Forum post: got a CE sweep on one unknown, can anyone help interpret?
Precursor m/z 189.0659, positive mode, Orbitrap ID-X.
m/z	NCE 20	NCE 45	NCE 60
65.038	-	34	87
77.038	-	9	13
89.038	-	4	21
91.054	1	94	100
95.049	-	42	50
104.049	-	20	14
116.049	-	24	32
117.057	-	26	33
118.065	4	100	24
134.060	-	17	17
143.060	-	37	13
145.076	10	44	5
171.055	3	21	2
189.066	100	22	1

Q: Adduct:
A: [M+H]+
Q: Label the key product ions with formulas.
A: 171.055 C10H7N2O+; 145.076 C9H9N2+; 143.060 C9H7N2+; 95.049 C6H7O+; 89.038 C7H5+; 77.038 C6H5+
Q: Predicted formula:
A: C10H8N2O2
Q: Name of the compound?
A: 3-(1H-pyrazol-1-yl)benzoic acid
Q: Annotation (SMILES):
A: O=C(O)c1cccc(-n2cccn2)c1
